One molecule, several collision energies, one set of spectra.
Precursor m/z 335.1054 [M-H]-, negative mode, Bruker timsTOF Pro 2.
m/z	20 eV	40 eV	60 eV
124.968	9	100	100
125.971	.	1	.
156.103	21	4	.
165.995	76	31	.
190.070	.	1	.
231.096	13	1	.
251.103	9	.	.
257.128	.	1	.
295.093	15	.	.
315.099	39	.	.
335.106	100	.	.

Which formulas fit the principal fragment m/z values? 315.099 C14H17F2N2O2S-, 295.093 C14H16FN2O2S-, 231.096 C13H15N2S-, 165.995 C5H3F3NS-, 156.103 C8H14NO2-
Chemical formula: C14H19F3N2O2S
Structural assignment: Cc1nc(C(F)(F)F)c(CN2C(C)CCC(C(=O)O)C2C)s1
